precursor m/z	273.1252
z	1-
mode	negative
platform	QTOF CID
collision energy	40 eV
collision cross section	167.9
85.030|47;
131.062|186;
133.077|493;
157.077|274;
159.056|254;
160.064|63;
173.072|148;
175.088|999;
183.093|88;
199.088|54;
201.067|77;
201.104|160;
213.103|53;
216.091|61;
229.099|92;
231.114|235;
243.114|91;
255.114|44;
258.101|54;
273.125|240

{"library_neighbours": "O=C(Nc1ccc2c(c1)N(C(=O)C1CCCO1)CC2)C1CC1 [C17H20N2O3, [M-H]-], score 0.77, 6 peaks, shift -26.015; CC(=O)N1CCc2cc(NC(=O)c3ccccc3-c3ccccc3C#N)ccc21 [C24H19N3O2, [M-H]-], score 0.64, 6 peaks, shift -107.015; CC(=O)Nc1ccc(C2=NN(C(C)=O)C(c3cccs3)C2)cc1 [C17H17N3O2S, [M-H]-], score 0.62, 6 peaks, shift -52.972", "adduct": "[M-H]-", "formula": "C15H18N2O3", "precursor_ion": "C15H17N2O3-", "smiles": "CC(=O)N1CCc2c(NC(=O)C3CCOC3)cccc21", "name": "(3R)-N-(1-acetyl-2,3-dihydro-1H-indol-4-yl)oxolane-3-carboxamide"}
